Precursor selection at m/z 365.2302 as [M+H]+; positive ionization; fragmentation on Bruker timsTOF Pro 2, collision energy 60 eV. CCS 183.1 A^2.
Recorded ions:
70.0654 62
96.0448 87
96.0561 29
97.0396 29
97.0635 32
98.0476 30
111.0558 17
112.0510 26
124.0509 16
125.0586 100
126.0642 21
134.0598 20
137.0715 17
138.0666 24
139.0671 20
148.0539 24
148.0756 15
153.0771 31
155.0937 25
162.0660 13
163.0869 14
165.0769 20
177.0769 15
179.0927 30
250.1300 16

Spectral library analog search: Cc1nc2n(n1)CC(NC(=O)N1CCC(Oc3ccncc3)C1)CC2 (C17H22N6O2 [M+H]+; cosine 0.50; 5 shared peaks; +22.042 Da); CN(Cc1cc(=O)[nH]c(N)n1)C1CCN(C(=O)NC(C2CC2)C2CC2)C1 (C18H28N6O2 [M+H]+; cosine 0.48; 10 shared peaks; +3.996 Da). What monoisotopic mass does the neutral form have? 364.2223. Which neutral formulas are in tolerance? C14H29FN6O4 (-1.4 ppm), C17H28N6O3 (+1.7 ppm), C19H37ClO2S (+7.3 ppm); 31 CHNOPSFCl formulas within 10 ppm. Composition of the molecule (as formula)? C17H28N6O3. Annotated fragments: 179.0927 C8H11N4O+, 153.0771 C6H9N4O+, 125.0586 C7H9O2+, 97.0635 C6H9O+, 97.0396 C4H5N2O+, 96.0561 C4H6N3+, 96.0448 C5H6NO+, 70.0654 C4H8N+. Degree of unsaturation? 7. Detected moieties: tertiary amine; urea; pyrrolidine; pyrimidine. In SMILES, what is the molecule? CN(Cc1cc(=O)[nH]c(N)n1)C1CCN(C(=O)NCC2CCCCO2)C1.
